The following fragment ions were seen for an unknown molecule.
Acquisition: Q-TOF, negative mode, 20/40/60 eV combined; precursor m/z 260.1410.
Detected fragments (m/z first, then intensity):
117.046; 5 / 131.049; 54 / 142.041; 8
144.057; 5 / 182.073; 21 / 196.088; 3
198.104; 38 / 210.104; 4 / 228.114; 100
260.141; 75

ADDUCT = [M-H]-
NEUTRAL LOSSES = CH4O (methanol) to 228.114
FORMULA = C14H19N3O2
SMILES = COC1(CNc2nc3ccccc3[nH]2)CCOCC1
